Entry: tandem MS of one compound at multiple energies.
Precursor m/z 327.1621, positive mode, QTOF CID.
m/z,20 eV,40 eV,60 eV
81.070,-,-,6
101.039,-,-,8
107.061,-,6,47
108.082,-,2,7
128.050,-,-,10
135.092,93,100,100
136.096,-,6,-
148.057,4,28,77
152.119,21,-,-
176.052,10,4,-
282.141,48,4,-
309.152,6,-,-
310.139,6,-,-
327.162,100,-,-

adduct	[M+H]+
formula	C18H19FN4O
smiles	O=C(Cc1c[nH]c2cc(F)ccc12)NCc1[nH]nc2c1CCCC2
